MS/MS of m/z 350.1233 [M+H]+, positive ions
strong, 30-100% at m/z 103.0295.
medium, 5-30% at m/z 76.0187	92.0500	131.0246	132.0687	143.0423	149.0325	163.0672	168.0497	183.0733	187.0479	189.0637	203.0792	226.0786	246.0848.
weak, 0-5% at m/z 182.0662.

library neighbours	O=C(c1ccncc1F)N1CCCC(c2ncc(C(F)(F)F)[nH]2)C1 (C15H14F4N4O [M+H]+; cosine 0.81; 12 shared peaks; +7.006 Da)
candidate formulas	C16H14F3N5O (+2.8 ppm), C9H22F2N5O3PS (+3.2 ppm), C14H24Cl2F3NO (-7.7 ppm); 77 CHNOPSFCl formulas within 10 ppm
formula	C16H14F3N5O
fragments	183.0733 C9H9F2N2+, 149.0325 C5H4F3N2+, 103.0295 C6H3N2+
rdbe	11
smiles	N#Cc1ccc(C(=O)NCC2CCc3nc(C(F)(F)F)cn3C2)nc1
name	5-cyano-N-{[2-(trifluoromethyl)-5H,6H,7H,8H-imidazo[1,2-a]pyridin-6-yl]methyl}pyridine-2-carboxamide
instrument	Bruker timsTOF Pro 2
collision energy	60 eV
ccs	180.9
